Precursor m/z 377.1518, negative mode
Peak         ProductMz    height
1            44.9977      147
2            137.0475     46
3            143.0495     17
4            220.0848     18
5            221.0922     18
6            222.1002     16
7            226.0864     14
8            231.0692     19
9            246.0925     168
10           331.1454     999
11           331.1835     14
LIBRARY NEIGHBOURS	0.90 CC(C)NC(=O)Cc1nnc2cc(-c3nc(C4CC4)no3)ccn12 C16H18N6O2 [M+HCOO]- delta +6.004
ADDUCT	[M+HCOO]-
CANDIDATE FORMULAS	C18H21FN2O3 (-0.1 ppm), C13H25ClN6S (-4.2 ppm), C11H18F2N8O2 (+4.6 ppm); 24 CHNOPSFCl formulas within 5 ppm
FORMULA	C18H21FN2O3
SMILES	Cc1cc(=O)c(OCc2ccccc2F)cn1CC(=O)NC(C)C
INSTRUMENT	Orbitrap ID-X
COLLISION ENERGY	20% (normalized)
